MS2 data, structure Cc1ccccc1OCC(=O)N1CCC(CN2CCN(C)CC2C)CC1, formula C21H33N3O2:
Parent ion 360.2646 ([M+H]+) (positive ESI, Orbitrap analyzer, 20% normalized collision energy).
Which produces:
360.264 (100, C21H34N3O2+), 246.149 (16, C15H20NO2+), 218.154 (4, C14H20NO+), 98.096 (2, C6H12N+)
